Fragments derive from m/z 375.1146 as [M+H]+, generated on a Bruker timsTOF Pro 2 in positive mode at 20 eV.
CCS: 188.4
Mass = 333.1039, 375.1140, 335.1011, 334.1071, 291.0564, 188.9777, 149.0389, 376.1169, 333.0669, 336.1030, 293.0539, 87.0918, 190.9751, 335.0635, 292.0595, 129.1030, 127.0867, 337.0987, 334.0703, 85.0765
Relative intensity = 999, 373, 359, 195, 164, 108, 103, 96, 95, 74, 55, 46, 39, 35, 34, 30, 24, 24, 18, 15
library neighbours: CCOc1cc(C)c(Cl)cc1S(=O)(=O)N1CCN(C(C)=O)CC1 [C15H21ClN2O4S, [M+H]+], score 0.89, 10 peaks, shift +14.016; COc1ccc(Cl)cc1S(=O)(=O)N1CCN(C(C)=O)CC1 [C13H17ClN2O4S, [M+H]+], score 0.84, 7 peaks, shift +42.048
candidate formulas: C16H21Cl2FN4O (-0.9 ppm), C19H16F2N2O4 (-1.3 ppm), C16H23ClN2O4S (+1.7 ppm), C12H22ClF2N4O3P (-3.4 ppm); 139 CHNOPSFCl formulas within 10 ppm
formula: C16H23ClN2O4S
fragments: 333.1039 C14H22ClN2O3S+, 333.0669 C13H18ClN2O4S+, 291.0564 C11H16ClN2O3S+, 188.9777 C7H6ClO2S+, 87.0918 C4H11N2+
groups: amide; sulfonamide; benzene ring; piperazine; aryl chloride
smiles: CCCOc1cc(C)c(Cl)cc1S(=O)(=O)N1CCN(C(C)=O)CC1
